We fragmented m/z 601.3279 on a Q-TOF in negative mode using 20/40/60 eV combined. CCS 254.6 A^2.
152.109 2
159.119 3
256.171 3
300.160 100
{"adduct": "[2M-H]-", "formula": "C18H23NO3", "precursor_ion": "C36H45N2O6-", "fragments": "300.160 C18H22NO3-", "groups": "carboxylic acid; amide; benzene ring; piperidine", "smiles": "OC(=O)CC(c1ccccc1)C1CCN(C(=O)C2CC2)CC1", "name": "3-(1-cyclopropanecarbonylpiperidin-4-yl)-3-phenylpropanoic acid"}
